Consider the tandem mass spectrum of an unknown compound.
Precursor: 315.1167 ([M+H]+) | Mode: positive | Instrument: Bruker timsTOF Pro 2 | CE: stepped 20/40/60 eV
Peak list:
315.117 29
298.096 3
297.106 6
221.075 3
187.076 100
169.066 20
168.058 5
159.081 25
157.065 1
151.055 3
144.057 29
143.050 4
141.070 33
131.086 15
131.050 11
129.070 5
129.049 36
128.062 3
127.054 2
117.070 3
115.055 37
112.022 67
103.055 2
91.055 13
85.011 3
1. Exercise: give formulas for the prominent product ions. 187.076 C12H11O2+, 169.066 C12H9O+, 159.081 C11H11O+, 144.057 C10H8O+, 141.070 C11H9+, 129.049 C5H9N2S+, 115.055 C9H7+, 112.022 C5H6NS+
2. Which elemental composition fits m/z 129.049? C5H9N2S+
3. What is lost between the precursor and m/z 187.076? C5H8N2S
4. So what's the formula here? C17H18N2O2S
5. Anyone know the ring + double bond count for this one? 10
6. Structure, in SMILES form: Cc1cnc(CNC(=O)C2CC23CCOc2ccccc23)s1
